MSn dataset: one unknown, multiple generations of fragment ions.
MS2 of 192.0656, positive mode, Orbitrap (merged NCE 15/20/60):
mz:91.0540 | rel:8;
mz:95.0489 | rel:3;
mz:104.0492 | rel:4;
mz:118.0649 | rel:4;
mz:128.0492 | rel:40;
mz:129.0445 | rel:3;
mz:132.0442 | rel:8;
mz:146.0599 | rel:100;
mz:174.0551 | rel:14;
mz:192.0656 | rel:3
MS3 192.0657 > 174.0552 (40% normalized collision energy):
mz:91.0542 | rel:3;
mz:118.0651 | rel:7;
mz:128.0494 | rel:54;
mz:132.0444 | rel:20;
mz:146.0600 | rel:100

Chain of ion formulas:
C10H10NO3+ -(H2O)-> C10H8NO2+
Question: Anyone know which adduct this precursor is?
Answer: [M+H]+
Question: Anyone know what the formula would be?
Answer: C10H9NO3
Question: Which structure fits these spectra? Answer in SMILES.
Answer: O=C(O)CC1C(=O)Nc2ccccc21
Question: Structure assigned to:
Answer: Oxindole-3-acetic acid
